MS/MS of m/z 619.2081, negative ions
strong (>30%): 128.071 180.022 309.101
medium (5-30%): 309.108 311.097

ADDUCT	[2M-H]-
FORMULA	C15H19ClN2O3
RDBE	7
SMILES	CC1(C(=O)O)CCCN1CCC(=O)Nc1ccc(Cl)cc1
INSTRUMENT	Bruker timsTOF Pro 2
COLLISION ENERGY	40 eV
CCS	258.1
